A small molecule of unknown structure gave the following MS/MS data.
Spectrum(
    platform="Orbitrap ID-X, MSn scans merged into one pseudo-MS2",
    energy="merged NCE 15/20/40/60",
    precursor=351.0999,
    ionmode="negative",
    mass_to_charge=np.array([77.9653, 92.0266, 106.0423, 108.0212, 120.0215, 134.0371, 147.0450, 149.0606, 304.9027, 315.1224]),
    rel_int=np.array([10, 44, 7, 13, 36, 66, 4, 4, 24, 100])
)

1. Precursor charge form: [M+Cl]-
2. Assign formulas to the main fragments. 315.1224 C18H19O5-, 134.0371 C8H6O2-, 92.0266 C6H4O-
3. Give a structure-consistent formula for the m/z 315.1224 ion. C18H19O5-
4. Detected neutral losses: ClH (hydrogen chloride) to 315.1224
5. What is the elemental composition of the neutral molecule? C18H20O5
6. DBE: 9
7. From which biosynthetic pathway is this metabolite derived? Shikimates and Phenylpropanoids > Flavonoids > Chalcones
8. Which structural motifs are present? ketone; phenol; methoxy; benzene ring
9. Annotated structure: COc1cc(OC)c(CCC(=O)c2ccc(O)cc2)c(OC)c1
10. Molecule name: Loureirin B
